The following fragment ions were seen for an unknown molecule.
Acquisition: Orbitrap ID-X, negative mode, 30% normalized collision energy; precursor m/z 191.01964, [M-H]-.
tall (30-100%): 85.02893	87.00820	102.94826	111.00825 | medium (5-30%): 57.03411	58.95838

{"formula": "C6H8O7", "smiles": "O=C(O)CC(O)(CC(=O)O)C(=O)O", "name": "citric acid", "reported_from": "Caenorhabditis elegans, Aronia melanocarpa, Vaccinium macrocarpon and 17 more"}
